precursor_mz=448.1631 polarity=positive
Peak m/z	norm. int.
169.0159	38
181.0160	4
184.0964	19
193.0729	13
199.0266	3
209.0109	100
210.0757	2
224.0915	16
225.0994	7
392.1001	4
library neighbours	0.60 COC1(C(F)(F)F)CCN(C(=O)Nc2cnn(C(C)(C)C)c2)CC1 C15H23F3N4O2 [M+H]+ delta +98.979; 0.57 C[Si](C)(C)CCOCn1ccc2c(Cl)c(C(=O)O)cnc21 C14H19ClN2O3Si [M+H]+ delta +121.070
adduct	[M+H]+
candidate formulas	C22H26ClN3O5 (-0.6 ppm), C13H28ClF2N9S2 (-1.7 ppm), C16H31Cl2N3O7 (+4.3 ppm), C20H31ClNO6P (-4.3 ppm), C18H19F2N9O3 (-4.6 ppm); 103 CHNOPSFCl formulas within 5 ppm
formula	C22H26ClN3O5
smiles	COc1cc(NC(=O)Cn2c3ccc(Cl)cc3c(=O)n2C(C)(C)C)cc(OC)c1OC
instrument	Orbitrap ID-X
collision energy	NCE 30%
